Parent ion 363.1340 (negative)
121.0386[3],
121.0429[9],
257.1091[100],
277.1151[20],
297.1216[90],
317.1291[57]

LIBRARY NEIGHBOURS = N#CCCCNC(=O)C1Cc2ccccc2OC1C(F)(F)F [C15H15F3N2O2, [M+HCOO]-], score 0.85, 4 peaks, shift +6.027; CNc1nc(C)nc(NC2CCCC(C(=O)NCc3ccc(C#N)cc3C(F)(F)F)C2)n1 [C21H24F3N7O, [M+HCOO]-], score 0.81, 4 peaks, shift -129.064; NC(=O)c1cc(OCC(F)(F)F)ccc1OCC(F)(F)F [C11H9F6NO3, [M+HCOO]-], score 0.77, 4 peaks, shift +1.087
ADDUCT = [M+HCOO]-
CANDIDATE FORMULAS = C10H24F2N4OS2 (-0.5 ppm), C15H18F4N2O (+0.9 ppm), C12H22N4O4S (-1.2 ppm), C11H25F2N2O2PS (+4.9 ppm); 45 CHNOPSFCl formulas within 10 ppm
FORMULA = C15H18F4N2O
FRAGMENTS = 317.1291 C15H17F4N2O-, 297.1216 C15H16F3N2O-, 257.1091 C15H14FN2O-
GROUPS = amide; secondary amine; benzene ring; pyrrolidine; trifluoromethyl; aryl fluoride
SMILES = Cc1cc(F)ccc1CCNC(=O)C1CNCC1C(F)(F)F
INSTRUMENT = Bruker timsTOF Pro 2
COLLISION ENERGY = 20 eV
CCS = 178.2
